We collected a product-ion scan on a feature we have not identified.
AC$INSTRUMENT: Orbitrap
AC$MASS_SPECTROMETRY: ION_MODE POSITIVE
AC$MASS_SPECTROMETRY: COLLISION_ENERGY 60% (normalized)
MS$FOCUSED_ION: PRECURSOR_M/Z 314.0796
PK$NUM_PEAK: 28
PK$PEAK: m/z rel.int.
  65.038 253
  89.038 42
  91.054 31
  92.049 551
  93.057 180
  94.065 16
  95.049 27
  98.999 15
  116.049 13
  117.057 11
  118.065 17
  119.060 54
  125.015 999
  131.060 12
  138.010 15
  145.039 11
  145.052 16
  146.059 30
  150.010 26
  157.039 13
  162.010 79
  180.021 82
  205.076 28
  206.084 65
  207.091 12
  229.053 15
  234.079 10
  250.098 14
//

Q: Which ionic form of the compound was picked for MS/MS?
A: [M+H]+
Q: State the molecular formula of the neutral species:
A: C15H12ClN5O
Q: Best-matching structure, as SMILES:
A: O=C(NCc1ccccc1Cl)c1nnn(-c2ccccc2)n1
